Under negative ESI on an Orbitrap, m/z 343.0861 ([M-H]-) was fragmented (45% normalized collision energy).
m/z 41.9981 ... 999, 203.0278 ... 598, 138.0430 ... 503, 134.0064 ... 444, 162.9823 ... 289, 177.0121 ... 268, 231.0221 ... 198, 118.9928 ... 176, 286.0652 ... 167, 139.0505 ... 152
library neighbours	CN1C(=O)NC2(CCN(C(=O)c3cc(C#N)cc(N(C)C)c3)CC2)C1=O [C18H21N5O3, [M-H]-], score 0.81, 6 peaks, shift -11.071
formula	C16H16N4O3S
diagnostic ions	41.9981 = cyanate
groups	amide, imide, urea, benzene ring, piperidine, thiazole
smiles	c12ccc(C(=O)N3CCC4(CC3)NC(=O)N(C)C4=O)cc1scn2
